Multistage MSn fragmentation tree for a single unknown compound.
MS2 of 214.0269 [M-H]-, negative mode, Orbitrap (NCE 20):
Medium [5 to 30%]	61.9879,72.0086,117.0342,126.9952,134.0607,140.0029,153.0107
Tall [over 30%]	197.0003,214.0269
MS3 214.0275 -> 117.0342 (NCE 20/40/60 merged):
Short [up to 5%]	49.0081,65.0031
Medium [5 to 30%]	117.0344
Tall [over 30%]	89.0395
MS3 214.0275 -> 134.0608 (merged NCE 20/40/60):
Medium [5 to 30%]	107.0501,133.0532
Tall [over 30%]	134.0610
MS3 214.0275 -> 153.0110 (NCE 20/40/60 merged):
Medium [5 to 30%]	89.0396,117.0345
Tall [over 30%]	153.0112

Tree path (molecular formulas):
C9H9ClNO3- -(CH4ClNO2)-> C8H5O-
C9H9ClNO3- -(CHClO2)-> C8H8NO-
C9H9ClNO3- -(CH3NO2)-> C8H6ClO-
- What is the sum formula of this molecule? C9H10ClNO3
- Natural-product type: Amino acids and Peptides; Small peptides
- Tentative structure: c1(CC(N)C(=O)O)ccc(O)c(Cl)c1
- What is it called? 3-Chloro-L-tyrosine
